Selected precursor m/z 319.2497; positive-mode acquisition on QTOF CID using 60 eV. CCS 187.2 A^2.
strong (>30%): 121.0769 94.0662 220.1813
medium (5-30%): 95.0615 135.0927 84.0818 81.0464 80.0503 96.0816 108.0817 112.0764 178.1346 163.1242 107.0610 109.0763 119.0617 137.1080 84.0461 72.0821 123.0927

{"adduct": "[M+H]+", "diagnostic_ions": "84.0818 = tetrahydropyridinium (piperidine type)", "formula": "C18H30N4O", "rdbe": "6", "smiles": "CCCn1nccc1C1CCN(C2CCN(C(C)C)C2=O)CC1"}
